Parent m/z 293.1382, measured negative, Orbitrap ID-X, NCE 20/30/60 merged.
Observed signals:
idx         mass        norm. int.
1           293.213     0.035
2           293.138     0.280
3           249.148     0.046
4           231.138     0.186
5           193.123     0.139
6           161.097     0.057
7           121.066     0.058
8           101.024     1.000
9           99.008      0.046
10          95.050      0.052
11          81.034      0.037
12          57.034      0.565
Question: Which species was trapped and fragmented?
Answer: [M-H]-
Question: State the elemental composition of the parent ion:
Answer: C16H21O5-
Question: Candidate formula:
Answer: C16H22O5
Question: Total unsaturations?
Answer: 6
Question: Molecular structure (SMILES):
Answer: CC(=O)CCCC=CC1CC(=O)CC1C(O)C=CC(=O)O
Question: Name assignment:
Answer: (E)-4-hydroxy-4-[4-oxo-2-[(E)-6-oxohept-1-enyl]cyclopentyl]but-2-enoic acid
